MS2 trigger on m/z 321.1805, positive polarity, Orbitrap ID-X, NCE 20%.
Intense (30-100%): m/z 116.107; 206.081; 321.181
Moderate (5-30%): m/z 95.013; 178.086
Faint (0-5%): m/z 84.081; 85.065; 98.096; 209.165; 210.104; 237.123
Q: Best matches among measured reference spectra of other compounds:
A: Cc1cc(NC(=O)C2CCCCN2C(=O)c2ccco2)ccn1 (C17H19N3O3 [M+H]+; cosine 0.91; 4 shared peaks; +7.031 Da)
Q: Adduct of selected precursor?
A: [M+H]+
Q: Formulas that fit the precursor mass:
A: C17H24N2O4 (-1.2 ppm), C12H25ClN6O2 (+1.5 ppm), C10H21FN8O3 (+3.6 ppm), C14H25FN2O5 (-4.8 ppm), C16H27F2O2P (+4.8 ppm); 14 CHNOPSFCl formulas within 5 ppm
Q: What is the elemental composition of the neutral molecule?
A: C17H24N2O4
Q: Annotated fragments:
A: 206.081 C11H12NO3+, 178.086 C10H12NO2+, 116.107 C6H14NO+, 95.013 C5H3O2+
Q: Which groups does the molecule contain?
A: amide, piperidine, furan
Q: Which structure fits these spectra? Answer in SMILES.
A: CN(CC1CCCO1)C(=O)C1CCN(C(=O)c2ccoc2)CC1
